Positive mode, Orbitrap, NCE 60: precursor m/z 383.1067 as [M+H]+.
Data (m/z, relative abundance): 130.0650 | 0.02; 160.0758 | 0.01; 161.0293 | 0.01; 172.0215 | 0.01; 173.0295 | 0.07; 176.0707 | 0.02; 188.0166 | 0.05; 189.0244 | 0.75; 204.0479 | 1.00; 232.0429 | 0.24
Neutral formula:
C20H18N2O4S
Enter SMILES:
c1cc2c(OC)cccc2c(SCC(=O)Nc2ccc3c(c2)OCCO3)n1
